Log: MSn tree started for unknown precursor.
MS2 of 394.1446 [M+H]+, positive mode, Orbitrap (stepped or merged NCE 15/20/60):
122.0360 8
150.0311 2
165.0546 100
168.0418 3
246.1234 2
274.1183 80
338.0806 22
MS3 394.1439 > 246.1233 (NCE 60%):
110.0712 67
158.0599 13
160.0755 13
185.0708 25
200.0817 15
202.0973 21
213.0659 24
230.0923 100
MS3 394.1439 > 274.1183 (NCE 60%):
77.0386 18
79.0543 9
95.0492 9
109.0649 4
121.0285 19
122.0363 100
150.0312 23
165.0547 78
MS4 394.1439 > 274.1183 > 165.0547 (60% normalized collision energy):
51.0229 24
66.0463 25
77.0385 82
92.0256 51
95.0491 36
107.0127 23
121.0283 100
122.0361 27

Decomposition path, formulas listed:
C18H24N3O5S+ -(C5H8O3S)-> C13H16N3O2+
C18H24N3O5S+ -(C4H8O2S)-> C14H16N3O3+ -(C5H7N3)-> C9H9O3+
formula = C18H23N3O5S
smiles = COc1cccc(C(=O)Nc2c3c(nn2C(C)(C)C)CS(=O)(=O)C3)c1OC
